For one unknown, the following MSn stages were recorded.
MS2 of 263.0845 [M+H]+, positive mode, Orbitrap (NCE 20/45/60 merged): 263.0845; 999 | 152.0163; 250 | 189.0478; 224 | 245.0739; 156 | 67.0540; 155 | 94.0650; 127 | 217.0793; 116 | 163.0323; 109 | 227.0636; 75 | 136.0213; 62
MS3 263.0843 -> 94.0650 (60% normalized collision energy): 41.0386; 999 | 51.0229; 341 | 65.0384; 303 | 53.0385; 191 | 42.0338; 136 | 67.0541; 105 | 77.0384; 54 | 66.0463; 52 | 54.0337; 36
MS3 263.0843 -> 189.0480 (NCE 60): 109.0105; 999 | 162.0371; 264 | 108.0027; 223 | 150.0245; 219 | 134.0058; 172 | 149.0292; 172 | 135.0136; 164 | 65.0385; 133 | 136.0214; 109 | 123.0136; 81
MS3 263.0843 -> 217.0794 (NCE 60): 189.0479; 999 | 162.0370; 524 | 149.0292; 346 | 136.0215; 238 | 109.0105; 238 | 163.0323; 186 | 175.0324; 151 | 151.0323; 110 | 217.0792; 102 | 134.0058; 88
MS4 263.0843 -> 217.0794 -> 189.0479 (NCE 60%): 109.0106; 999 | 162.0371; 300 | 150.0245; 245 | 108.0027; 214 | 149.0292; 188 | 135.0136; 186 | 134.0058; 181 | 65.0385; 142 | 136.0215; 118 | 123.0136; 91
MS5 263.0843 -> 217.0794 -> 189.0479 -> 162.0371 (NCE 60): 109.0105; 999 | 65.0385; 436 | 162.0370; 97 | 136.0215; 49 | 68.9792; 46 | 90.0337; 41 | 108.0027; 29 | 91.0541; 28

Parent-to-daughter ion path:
C13H15N2O2S+ -(C7H7NO2S)-> C6H8N+
C13H15N2O2S+ -(C3H6O2)-> C10H9N2S+
C13H15N2O2S+ -(CH2O2)-> C12H13N2S+ -(C2H4)-> C10H9N2S+ -(CHN)-> C9H8NS+
What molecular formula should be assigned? C13H14N2O2S
Structural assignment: O=C(O)C1CCCN(c2nc3ccccc3s2)C1
